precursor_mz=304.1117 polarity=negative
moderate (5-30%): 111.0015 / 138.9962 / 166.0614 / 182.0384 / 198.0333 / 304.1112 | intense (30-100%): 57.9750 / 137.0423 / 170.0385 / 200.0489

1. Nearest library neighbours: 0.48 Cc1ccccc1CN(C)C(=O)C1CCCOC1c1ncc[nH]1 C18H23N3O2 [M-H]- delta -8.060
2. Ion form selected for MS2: [M-H]-
3. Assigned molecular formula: C15H19N3O2S
4. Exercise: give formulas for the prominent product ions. 200.0489 C7H10N3O2S-; 170.0385 C6H8N3OS-; 137.0423 C8H9S-
5. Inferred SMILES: N(C)C(=O)Cn1c(CO)cnc1SCc1ccccc1C
6. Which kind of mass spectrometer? Orbitrap ID-X
7. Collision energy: stepped or merged NCE 15/20/30/60
